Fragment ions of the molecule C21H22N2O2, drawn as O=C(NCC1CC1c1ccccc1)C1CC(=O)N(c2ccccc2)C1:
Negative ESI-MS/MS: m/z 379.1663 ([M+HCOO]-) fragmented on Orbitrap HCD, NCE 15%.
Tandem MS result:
+++ over 30%: 44.9977 / 228.1032. ++ 5 to 30%: 333.1601.
